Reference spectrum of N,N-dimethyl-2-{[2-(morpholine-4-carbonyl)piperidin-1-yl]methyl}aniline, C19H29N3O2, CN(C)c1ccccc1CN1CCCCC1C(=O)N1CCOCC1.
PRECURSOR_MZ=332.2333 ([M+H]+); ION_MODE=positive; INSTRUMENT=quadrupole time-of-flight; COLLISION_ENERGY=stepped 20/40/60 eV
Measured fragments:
masses = [134.097, 118.066, 91.055, 119.073, 332.234]
heights = [100, 12, 7, 6, 6]
ion = ["C9H12N+", "C8H8N+", "C7H7+", "C8H9N+", "C19H30N3O2+"]
Ion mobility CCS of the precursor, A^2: 178.8
